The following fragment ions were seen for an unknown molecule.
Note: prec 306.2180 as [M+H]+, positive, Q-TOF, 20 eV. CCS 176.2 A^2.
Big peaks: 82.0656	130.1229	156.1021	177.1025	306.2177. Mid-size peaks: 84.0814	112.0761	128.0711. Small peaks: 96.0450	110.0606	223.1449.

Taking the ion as [M+H]+, the neutral mass is 306.2180 - 1.0073 = 305.2107 Da.
Within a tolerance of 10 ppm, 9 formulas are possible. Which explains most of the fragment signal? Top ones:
C17H27N3O2 +1.3 ppm, 100%
C14H28FN3O3 -2.4 ppm, 65%
C15H32NO3P -4.1 ppm, 67%
Record: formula C17H27N3O2; mass accuracy +1.3 ppm; RDBE 6; chosen by fragment support.
Explained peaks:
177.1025 C10H13N2O+, loss of C7H15NO
156.1021 C8H14NO2+, loss of C9H14N2
130.1229 C7H16NO+, loss of C10H12N2O
112.0761 C6H10NO+, loss of C11H18N2O
82.0656 C5H8N+, loss of C12H20N2O2
Annotation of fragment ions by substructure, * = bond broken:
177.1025 *C(=O)c1cccn1C1CCNCC1
156.1021 *C(=O)N1CCC(COCC)C1
130.1229 *N1CCC(COCC)C1
82.0656 *C1CCNCC1
The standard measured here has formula C17H27N3O2 and structure CCOCC1CCN(C(=O)c2cccn2C2CCNCC2)C1.
